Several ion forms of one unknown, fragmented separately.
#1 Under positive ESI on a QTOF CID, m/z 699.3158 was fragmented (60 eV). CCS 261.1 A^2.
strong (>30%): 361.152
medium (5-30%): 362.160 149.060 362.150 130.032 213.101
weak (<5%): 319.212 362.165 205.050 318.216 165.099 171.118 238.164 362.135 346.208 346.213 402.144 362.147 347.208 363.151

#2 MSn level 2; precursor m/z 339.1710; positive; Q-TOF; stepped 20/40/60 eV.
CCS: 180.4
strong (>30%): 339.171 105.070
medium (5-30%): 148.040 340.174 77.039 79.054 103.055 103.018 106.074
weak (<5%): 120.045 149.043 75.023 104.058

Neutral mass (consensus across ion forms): 338.1633 from 699.3158 as [2M+Na]+; 338.1637 from 339.1710 as [M+H]+
1. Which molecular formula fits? C20H22N2O3
2. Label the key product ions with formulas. from the [M+H]+ precursor, 148.040 C8H6NO2+; 105.070 C8H9+; 103.055 C8H7+; 79.054 C6H7+; 77.039 C6H5+
3. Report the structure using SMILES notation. NC(=O)c1ccc(C(=O)N(CCc2ccccc2)C2CCOC2)cc1
